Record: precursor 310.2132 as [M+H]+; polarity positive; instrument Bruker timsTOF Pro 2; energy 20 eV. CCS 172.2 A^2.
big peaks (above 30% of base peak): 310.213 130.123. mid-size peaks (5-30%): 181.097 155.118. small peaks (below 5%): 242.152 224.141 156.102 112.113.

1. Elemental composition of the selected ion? C16H28N3O3+
2. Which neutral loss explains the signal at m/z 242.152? C5H8
3. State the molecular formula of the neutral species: C16H27N3O3
4. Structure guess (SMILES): CCC1(C)CN(C(=O)NCCCc2c(C)noc2C)CCO1
